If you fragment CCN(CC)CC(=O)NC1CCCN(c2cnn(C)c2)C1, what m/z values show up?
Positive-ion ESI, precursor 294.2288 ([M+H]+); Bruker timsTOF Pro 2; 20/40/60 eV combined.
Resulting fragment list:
86.097  100.0 <C5H12N+> / 95.061  2.7 <C5H7N2+> / 108.056  13.4 <C5H6N3+> / 122.071  2.2 <C6H8N3+> / 136.088  6.0 <C7H10N3+> / 164.119  35.9 <C9H14N3+> / 181.145  2.8 <C9H17N4+> / 221.140  3.3 <C11H17N4O+> / 294.229  77.7 <C15H28N5O+>
CCS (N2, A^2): 174.3
